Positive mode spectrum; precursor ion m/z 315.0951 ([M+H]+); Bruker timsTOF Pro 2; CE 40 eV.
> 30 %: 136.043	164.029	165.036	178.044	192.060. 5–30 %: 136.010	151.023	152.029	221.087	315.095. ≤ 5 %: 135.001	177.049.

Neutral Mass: 314.0871
Fragments: 221.087 C10H13N4S+, 192.060 C9H10N3S+, 178.044 C8H8N3S+, 164.029 C7H6N3S+, 152.029 C6H6N3S+, 136.043 C4H10NO2S+, 136.010 C6H4N2S+, 135.001 C6H3N2S+
Formula: C12H18N4O2S2
Rdbe: 6
Smiles: CCN(CCCNc1ncnc2sccc12)S(C)(=O)=O
